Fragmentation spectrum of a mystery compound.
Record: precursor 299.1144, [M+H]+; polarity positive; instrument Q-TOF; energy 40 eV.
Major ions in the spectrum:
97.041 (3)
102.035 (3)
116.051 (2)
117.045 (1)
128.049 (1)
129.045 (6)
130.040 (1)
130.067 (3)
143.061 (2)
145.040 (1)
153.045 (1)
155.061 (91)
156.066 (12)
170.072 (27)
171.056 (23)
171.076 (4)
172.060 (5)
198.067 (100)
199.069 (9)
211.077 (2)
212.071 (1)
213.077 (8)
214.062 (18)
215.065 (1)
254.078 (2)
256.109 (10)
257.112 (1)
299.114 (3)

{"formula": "C15H14N4O3", "smiles": "CCOCc1nc(-c2ccc(Oc3ncccn3)cc2)no1"}
